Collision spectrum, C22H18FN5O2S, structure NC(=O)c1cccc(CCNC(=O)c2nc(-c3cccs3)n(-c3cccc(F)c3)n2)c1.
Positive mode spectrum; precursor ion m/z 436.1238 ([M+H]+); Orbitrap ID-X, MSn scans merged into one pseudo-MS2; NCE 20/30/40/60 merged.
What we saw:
large: [103.0541 [C8H7+]	131.0490 [C9H7O+]	290.0395	419.0970 [C22H16FN4O2S+]]
medium: [77.0385 [C6H5+]	95.0490	107.0290	118.0650 [C8H8N+]	121.0647 [C8H9O+]	135.0352	174.0549 [C10H8NO2+]	436.1236 [C22H19FN5O2S+]]
